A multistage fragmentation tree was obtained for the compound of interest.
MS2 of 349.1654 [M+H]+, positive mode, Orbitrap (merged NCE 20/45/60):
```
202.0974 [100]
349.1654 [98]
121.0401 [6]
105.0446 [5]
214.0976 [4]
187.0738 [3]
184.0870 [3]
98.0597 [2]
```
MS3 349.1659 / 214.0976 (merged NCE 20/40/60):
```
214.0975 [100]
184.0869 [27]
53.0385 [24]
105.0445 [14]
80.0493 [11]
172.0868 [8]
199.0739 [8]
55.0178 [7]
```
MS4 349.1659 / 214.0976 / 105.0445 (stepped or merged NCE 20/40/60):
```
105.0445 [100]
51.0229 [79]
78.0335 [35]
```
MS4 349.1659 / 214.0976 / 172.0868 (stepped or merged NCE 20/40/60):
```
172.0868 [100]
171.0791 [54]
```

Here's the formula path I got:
C20H21N4O2+, minus C8H9NO gives C12H12N3O+, minus C6H7NO gives C6H5N2+
C20H21N4O2+, minus C8H9NO gives C12H12N3O+, minus C2H2O gives C10H10N3+
- Suggest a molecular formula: C20H20N4O2
- What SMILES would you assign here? CCc1cc(=O)n(CC(=O)Nc2ccccc2C)c(-c2ccncc2)n1
